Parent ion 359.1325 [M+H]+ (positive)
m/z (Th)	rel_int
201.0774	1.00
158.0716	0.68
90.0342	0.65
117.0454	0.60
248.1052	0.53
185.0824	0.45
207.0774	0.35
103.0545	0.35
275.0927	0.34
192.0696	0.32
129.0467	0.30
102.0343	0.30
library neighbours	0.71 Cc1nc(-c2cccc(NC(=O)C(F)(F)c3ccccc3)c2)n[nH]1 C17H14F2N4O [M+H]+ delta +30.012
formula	C18H16F2N4O2
fragments	201.0774 C10H9N4O+; 158.0716 C9H8N3+; 90.0342 C6H4N+
smiles	COc1ccc(C(F)(F)C(=O)Nc2cccc(-c3n[nH]c(C)n3)c2)cc1
instrument	Bruker timsTOF Pro 2
collision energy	60 eV
ccs	195.9
